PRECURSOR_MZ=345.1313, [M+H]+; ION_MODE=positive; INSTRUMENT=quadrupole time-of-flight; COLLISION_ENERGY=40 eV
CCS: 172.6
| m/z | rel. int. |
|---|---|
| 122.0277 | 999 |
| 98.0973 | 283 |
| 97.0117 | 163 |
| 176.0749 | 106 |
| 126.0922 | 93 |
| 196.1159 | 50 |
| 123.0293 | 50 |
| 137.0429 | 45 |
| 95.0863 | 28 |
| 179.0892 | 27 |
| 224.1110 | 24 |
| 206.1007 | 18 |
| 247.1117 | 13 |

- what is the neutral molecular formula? C15H24N2O3S2
- Which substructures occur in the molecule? amide, sulfonamide, thiophene
- Structure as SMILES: C1CCCCN(C(=O)CN(C)S(C)(=O)=O)C1Cc1cccs1
